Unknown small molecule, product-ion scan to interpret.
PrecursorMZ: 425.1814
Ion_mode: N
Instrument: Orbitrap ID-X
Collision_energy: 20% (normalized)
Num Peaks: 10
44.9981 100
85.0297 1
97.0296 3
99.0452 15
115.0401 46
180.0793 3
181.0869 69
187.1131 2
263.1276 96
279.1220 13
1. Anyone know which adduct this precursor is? [M+HCOO]-
2. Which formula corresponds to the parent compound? C20H28O7
3. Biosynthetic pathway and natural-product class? Terpenoids > Sesquiterpenoids
4. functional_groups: ester; ketone; alcohol
5. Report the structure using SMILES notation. C(O)C1=CC(OC(=O)C(C)=CC)C(C(C)C)C(OC(=O)C(C)=CCO)C1=O
